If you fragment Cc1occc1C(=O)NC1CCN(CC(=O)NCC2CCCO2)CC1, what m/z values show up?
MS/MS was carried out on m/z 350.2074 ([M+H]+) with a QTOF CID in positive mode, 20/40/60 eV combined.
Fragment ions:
96.0810 66
109.0287 999
178.0869 243
221.1294 250
350.2081 764
